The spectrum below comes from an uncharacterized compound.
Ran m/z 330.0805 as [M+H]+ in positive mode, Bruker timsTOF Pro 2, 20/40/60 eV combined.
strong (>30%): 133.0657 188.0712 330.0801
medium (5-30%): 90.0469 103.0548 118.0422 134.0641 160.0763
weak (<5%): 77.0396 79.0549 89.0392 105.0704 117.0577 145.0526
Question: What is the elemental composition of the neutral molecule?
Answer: C17H15NO4S
Question: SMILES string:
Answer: COc1ccc(-c2nc(CS(=O)(=O)c3ccccc3)co2)cc1
Question: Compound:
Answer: 4-[(benzenesulfonyl)methyl]-2-(4-methoxyphenyl)-1,3-oxazole
